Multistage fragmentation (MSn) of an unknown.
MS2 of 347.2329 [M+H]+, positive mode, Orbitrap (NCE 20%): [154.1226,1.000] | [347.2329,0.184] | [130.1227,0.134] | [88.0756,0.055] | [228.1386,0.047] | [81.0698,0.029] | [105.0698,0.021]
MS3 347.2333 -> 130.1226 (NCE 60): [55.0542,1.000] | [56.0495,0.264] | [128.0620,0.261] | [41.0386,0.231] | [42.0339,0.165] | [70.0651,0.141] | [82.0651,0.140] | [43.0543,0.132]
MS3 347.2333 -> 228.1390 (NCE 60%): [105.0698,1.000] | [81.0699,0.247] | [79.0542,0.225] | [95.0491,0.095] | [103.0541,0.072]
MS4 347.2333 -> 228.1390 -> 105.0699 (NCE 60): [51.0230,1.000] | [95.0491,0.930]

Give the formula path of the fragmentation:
C20H31N2O3+ -(C5H13NO2)-> C15H18NO+ -(C7H9NO)-> C8H9+
Formula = C20H30N2O3
Smiles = C1COCCN1C1(CC(=O)NCc2cccc(COC)c2)CCCC1
